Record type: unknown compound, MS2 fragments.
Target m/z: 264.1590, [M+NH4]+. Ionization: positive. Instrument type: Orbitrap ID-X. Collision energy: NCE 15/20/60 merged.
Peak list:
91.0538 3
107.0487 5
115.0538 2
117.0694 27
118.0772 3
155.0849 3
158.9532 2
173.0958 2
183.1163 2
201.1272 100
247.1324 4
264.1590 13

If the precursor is [M+NH4]+, then M = 264.1590 - 18.0338 = 246.1252 Da.
Within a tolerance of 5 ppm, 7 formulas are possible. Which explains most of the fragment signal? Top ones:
C15H18O3 -1.7 ppm, 30%
C9H19N4O2P +2.5 ppm, 3%
C8H15FN6O2 +4.6 ppm, 23%
Going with C15H18O3 here - most fragments fit it, -1.7 ppm off, RDBE 7.
Identify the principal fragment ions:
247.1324 C15H19O3+, loss of ammonia from the adduct (H3N)
201.1272 C14H17O+, loss of CH5NO2
118.0772 C9H10+, loss of C6H12NO3
117.0694 C9H9+, loss of C6H13NO3
107.0487 C7H7O+, loss of C8H15NO2
Suggested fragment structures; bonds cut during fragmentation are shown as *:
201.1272 *C(C)c1ccc(CC2CCCC2=O)cc1
118.0772 *Cc1ccc(C(*)C)cc1
117.0694 *Cc1ccc(C(*)C)cc1
The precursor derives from Loxoprofen (C15H18O3), SMILES CC(C(=O)O)c1ccc(CC2CCCC2=O)cc1.
Assigned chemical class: Phenylpropanoids and polyketides / Phenylpropanoic acids
